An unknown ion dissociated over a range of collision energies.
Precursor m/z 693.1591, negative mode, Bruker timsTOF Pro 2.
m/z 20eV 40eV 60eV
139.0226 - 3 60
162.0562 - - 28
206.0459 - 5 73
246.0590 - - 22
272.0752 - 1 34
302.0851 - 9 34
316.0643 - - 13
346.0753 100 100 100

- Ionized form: [2M-H]-
- Determine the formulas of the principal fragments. 346.0753 C17H16NO5S-, 316.0643 C16H14NO4S-, 302.0851 C16H16NO3S-, 272.0752 C15H14NO2S-, 246.0590 C13H12NO2S-, 206.0459 C10H8NO4-, 162.0562 C9H8NO2-, 139.0226 C7H7OS-
- Molecular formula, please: C17H17NO5S
- SMILES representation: COCc1cc(NC(=O)c2cc3c(s2)CCOC3)cc(C(=O)O)c1
